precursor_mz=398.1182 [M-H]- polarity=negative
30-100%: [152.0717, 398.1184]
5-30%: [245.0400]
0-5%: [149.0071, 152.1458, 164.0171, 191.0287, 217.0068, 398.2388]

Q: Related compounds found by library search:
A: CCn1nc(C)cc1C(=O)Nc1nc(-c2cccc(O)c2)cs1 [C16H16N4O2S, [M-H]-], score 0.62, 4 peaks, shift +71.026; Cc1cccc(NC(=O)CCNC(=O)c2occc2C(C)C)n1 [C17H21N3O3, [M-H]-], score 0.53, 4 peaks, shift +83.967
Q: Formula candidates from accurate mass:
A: C20H21N3O4S (+0.5 ppm), C28H17NO2 (-1.1 ppm), C10H22FN9O3S2 (-4.1 ppm), C14H23ClF5NO4 (+4.8 ppm), C13H23F5NO5P (+5.2 ppm); 147 CHNOPSFCl formulas within 10 ppm
Q: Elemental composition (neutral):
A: C20H21N3O4S
Q: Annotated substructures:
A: amide, imide, phenol, benzene ring, thiazole
Q: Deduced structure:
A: O=C(CCN1C(=O)C2CCCCC2C1=O)Nc1nc(-c2ccc(O)cc2)cs1
Q: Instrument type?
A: Bruker timsTOF Pro 2
Q: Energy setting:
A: stepped 20/40/60 eV
Q: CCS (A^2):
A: 193.0
